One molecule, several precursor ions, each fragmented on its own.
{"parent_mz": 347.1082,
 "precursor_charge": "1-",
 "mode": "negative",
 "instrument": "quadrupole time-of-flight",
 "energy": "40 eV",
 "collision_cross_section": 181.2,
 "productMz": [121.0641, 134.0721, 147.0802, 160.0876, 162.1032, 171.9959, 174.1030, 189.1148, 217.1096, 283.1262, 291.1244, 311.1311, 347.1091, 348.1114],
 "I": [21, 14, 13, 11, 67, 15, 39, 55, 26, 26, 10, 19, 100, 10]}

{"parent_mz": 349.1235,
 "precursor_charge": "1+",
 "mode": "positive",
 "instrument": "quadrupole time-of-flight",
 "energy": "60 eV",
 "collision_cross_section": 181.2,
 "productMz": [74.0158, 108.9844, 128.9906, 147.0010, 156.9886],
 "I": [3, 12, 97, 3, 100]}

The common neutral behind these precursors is 348.1155 from 347.1082 as [M-H]-, 348.1162 from 349.1235 as [M+H]+.
Write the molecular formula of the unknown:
C17H18ClFN4O
Fragment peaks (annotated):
from the [M-H]- precursor, 311.1311 C17H16FN4O-, 217.1096 C11H13N4O-, 189.1148 C10H13N4-, 174.1030 C10H12N3-, 162.1032 C9H12N3-
Give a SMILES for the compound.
O=C(c1ccc(F)c(Cl)c1)N1CCCC(c2n[nH]c(C3CC3)n2)C1
